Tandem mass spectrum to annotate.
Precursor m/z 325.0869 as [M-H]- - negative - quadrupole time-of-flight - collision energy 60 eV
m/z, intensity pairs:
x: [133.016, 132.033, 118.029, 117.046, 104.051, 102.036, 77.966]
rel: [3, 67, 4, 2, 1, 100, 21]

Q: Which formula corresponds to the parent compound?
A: C14H18N2O5S
Q: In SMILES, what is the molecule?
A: CCC(C)C(NS(=O)(=O)c1ccc(C#N)cc1OC)C(=O)O
